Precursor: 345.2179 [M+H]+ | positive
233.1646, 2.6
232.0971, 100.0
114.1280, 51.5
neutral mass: 344.2100
formula: C20H28N2O3
smiles: CN(C(=O)c1ccccc1NC(=O)C1CCOCC1)C1CCCCC1
name: N-{2-[cyclohexyl(methyl)carbamoyl]phenyl}oxane-4-carboxamide
instrument: Bruker timsTOF Pro 2
collision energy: 20 eV
ccs: 185.3
